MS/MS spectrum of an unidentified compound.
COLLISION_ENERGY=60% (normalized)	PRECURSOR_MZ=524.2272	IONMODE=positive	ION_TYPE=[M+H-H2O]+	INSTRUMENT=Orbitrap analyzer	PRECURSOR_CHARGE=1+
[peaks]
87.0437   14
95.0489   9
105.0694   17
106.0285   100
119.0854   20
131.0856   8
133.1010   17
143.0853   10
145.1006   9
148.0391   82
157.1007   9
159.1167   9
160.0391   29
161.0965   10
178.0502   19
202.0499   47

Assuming [M+H-H2O]+, what neutral mass results? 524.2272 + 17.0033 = 541.2305 Da.
Note: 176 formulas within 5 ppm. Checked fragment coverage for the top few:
C23H36FN7O3S2 0.0 ppm, 100%
C24H36ClN5O7 +0.3 ppm, 100%
C23H36N5O8P +0.6 ppm, 100%
C29H35NO9 -1.3 ppm, 100%
Tie-break: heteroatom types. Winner C29H35NO9 (-1.3 ppm, RDBE 13); runner-up C24H36ClN5O7 needs more element kinds.
How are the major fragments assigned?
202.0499 C11H8NO3+, loss of C18H26O5
161.0965 C11H13O+, loss of C18H21NO7
160.0391 C9H6NO2+, loss of C20H28O6
133.1010 C10H13+, loss of C19H21NO8
119.0854 C9H11+, loss of C20H23NO8
105.0694 C8H9+, loss of C21H25NO8
87.0437 C4H7O2+, loss of C25H27NO6
The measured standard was 7-deacetylpyripyropene A (C29H35NO9), SMILES O1c2cc(-c3cccnc3)oc(=O)c2C(O)C2C3(C)CCC(OC(C)=O)C(C)(COC(C)=O)C3CC(O)C12C.
WARNING: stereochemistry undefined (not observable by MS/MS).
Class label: Lipids and lipid-like molecules > Steroids and steroid derivatives > Steroid lactones
Occurrence, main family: Trichocomaceae
